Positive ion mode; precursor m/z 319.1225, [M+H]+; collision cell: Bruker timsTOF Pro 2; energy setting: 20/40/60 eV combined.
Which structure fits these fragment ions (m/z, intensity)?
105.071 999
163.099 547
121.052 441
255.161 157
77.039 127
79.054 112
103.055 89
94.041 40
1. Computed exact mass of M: 318.1150
2. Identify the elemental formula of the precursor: C15H19N4O2S+
3. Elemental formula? C15H18N4O2S
4. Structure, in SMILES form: c1ccc(CS(=O)(=O)Nc2nn(C(C)C)cc2C#N)c(C)c1
